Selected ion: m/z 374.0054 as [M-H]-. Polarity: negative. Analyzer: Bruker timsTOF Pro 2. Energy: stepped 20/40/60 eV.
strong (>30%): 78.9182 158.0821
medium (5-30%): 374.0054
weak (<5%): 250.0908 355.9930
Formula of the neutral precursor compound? C14H18BrNO4S
Which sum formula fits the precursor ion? C14H17BrNO4S-
Q: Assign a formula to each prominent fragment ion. 158.0821 C7H12NO3-, 78.9182 Br-
Connectivity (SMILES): CC(C(=O)N(CC(=O)O)C1CCOCC1)c1ccc(Br)s1
